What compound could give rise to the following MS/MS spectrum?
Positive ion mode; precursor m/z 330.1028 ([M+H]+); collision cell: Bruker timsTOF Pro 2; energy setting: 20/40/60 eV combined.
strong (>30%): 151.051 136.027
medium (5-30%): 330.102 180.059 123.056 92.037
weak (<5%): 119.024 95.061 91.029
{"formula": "C15H15N5O2S", "smiles": "COc1ncccc1NC(=O)Nc1sc2c(c1C#N)CCNC2"}
